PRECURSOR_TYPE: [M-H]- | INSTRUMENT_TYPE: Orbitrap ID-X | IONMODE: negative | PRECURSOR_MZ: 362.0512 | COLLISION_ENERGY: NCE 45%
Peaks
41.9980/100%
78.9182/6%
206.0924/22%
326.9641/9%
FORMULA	C16H18BrN3O2
PRECURSOR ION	C16H17BrN3O2-
FRAGMENTS	78.9182 Br-; 41.9980 CNO-
SMILES	CC(C)CN1CC2=C(C1=O)C(c1ccc(Br)cc1)NC(=O)N2
